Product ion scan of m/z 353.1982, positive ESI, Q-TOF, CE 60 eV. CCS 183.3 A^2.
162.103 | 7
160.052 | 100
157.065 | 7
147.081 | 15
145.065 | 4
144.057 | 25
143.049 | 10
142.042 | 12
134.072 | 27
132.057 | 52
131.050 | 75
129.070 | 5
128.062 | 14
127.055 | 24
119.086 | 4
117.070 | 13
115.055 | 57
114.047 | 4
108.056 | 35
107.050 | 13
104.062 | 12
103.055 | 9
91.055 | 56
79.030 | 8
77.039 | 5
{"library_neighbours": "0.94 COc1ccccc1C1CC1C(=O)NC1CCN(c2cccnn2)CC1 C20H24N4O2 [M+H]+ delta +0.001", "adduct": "[M+H]+", "candidate_formulas": "C20H24N4O2 (+2.8 ppm), C20H32OS2 (+4.2 ppm), C17H28N4O2S (-6.7 ppm), C10H28N10S2 (-8.7 ppm); 39 CHNOPSFCl formulas within 10 ppm", "formula": "C20H24N4O2", "fragments": "160.052 C8H6N3O+, 131.050 C9H7O+, 115.055 C9H7+", "smiles": "COc1ccccc1C1CC1C(=O)NC1CCN(c2ncccn2)CC1"}
